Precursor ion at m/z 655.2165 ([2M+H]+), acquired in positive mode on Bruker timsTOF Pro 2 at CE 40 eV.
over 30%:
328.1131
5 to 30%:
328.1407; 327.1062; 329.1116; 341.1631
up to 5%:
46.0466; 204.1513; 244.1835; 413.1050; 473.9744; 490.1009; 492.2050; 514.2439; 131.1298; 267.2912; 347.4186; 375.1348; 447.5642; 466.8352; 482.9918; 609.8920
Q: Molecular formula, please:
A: C17H17N3O2S
